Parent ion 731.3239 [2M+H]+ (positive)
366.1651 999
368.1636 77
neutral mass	365.1573
formula	C18H24FN3O2S
precursor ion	C36H49F2N6O4S2+
instrument	Bruker timsTOF Pro 2
collision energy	20 eV
ccs	268.2
